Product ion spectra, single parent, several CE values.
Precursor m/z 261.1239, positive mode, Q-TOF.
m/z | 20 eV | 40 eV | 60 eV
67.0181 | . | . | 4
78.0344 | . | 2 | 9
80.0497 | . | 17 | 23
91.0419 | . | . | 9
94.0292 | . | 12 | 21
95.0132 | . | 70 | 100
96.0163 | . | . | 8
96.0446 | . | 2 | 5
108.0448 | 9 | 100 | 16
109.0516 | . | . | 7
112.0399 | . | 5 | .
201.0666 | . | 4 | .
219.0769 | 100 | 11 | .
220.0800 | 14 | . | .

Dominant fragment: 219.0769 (C11H11N2O3+) at low energy, 95.0132 (C5H3O2+) at high energy.
{"adduct": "[M+H]+", "formula": "C14H16N2O3", "smiles": "CC(C)Oc1ccc(CNC(=O)c2ccoc2)cn1", "name": "N-{[6-(propan-2-yloxy)pyridin-3-yl]methyl}furan-3-carboxamide"}
